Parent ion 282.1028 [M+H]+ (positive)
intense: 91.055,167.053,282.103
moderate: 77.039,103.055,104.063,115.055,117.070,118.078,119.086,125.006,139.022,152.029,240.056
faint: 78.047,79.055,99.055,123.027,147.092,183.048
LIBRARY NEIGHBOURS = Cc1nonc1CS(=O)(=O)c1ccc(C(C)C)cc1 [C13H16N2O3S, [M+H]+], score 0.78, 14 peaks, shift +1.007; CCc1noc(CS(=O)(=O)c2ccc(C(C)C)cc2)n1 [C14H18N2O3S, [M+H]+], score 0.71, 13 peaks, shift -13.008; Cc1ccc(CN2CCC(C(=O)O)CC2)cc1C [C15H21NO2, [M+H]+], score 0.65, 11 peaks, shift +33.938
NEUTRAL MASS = 281.0946
CANDIDATE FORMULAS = C8H16FN5O3S (-0.9 ppm), C11H15N5O2S (+3.1 ppm), C10H17ClF5N (-5.1 ppm); 25 CHNOPSFCl formulas within 10 ppm
FORMULA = C11H15N5O2S
FRAGMENTS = 240.056 C8H10N5O2S+, 167.053 C9H11OS+, 119.086 C9H11+, 118.078 C9H10+, 117.070 C9H9+, 104.063 C8H8+, 91.055 C7H7+, 77.039 C6H5+
DIAGNOSTIC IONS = 91.055 = benzyl/tropylium, 77.039 = phenyl
GROUPS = sulfonamide; benzene ring
SMILES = CC(C)c1ccc(S(=O)(=O)Nc2nnn(C)n2)cc1
INSTRUMENT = Bruker timsTOF Pro 2
COLLISION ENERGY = stepped 20/40/60 eV
CCS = 166.6
